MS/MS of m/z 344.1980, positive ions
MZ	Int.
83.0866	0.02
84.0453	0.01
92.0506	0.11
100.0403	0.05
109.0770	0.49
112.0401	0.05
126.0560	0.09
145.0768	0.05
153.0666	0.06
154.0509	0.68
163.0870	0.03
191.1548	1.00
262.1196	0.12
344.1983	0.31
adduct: [M+H]+
formula: C19H25N3O3
fragments: 262.1196 C13H16N3O3+, 191.1548 C12H19N2+, 154.0509 C7H8NO3+, 153.0666 C7H9N2O2+, 126.0560 C6H8NO2+, 112.0401 C5H6NO2+, 109.0770 C6H9N2+, 92.0506 C6H6N+
smiles: Cc1ccc(N(C(=O)CCN2C(=O)CCC2=O)C2CCCCC2)nc1
name: N-cyclohexyl-3-(2,5-dioxopyrrolidin-1-yl)-N-(5-methylpyridin-2-yl)propanamide
instrument: Bruker timsTOF Pro 2
collision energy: 20/40/60 eV combined
ccs: 181.4
